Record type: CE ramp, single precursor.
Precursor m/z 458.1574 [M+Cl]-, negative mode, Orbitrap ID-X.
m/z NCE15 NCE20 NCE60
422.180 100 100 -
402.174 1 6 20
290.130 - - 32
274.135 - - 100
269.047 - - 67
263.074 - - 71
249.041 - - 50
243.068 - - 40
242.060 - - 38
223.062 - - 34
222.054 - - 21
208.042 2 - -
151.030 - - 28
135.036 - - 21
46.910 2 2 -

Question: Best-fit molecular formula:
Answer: C20H24F3N5O2
Question: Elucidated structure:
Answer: CC1CCCCN1CC(=O)Nc1ccc(F)c(NC(=O)c2cnn(C)c2C(F)F)c1
